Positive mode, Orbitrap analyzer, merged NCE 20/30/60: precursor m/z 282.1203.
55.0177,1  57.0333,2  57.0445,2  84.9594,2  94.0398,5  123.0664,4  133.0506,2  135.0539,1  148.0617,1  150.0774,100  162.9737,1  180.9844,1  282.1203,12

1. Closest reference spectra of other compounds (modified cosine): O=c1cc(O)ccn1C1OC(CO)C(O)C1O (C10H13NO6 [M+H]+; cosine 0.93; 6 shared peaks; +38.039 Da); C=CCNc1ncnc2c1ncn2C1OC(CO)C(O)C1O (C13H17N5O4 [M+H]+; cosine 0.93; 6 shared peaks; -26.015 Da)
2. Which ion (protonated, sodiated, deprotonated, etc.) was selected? [M+H]+
3. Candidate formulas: C8H16FN5O5 (-1.9 ppm), C11H15N5O4 (+2.2 ppm), C14H14F3N3 (-3.4 ppm); 10 CHNOPSFCl formulas within 5 ppm
4. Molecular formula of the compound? C11H15N5O4
5. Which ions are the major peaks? 150.0774 C6H8N5+
6. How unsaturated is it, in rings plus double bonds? 7
7. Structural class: Nucleosides, nucleotides, and analogues > Purine nucleosides
8. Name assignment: N6-Methyladenosine
9. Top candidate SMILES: CNc1ncnc2c1ncn2C1OC(CO)C(O)C1O
